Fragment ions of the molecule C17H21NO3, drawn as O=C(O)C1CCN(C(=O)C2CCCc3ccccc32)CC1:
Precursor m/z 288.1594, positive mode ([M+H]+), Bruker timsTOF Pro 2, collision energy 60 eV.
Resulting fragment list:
> 30 %: 91.0546 [C7H7+]; 131.0862 [C10H11+]
5–30 %: 115.0547 [C9H7+]; 116.0628 [C9H8+]; 128.0625 [C10H8+]; 129.0709 [C10H9+]
≤ 5 %: 84.0813 [C5H10N+]; 103.0552 [C8H7+]
